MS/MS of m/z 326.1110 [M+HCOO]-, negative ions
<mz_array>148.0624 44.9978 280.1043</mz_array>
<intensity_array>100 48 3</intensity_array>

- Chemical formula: C11H15N5O4
- Predicted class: Nucleosides, nucleotides, and analogues > Purine nucleosides
- Structure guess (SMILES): CNc1ncnc2c1ncn2C1OC(CO)C(O)C1O
- Compound: N6-Methyladenosine
- MS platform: Orbitrap ID-X
- CE: 20% (normalized)
